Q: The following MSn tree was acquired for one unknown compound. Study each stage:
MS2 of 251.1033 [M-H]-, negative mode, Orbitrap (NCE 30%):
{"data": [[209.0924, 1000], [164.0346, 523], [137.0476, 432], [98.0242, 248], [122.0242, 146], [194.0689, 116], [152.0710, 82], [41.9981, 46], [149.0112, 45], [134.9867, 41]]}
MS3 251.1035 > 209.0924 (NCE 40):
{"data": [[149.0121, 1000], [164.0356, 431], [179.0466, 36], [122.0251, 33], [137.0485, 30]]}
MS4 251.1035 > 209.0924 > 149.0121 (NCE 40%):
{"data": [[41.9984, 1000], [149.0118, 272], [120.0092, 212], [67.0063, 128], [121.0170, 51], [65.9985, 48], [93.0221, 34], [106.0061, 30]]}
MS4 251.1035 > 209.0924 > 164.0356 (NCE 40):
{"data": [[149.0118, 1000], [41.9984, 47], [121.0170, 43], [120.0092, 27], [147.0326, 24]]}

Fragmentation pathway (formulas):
C12H15N2O4- -(C2H2O)-> C10H13N2O3- -(C2H7N)-> C8H6NO3-
1. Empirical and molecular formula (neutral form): C12H16N2O4
2. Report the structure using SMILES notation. COc1ccc(OC)c(NC(=O)CNC(C)=O)c1
